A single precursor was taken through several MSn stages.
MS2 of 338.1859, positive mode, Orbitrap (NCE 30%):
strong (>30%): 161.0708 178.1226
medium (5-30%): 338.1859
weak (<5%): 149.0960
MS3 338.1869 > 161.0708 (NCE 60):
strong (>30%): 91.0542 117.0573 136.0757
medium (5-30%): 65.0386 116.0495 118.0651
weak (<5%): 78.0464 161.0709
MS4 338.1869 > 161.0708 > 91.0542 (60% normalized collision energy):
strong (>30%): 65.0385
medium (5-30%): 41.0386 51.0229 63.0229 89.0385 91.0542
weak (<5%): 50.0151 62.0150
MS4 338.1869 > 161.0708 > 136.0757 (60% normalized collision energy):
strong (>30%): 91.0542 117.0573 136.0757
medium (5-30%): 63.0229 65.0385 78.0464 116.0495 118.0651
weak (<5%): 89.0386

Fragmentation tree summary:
C20H24N3O2+ -(C11H15NO)-> C9H9N2O+ -(C2H2N2O)-> C7H7+
Which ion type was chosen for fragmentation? [M+H]+
What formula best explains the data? C20H23N3O2
Proposed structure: C1Cc2ccc(OC)cc2CCN1C(=O)Nc1ccc2c(n1)CCC2
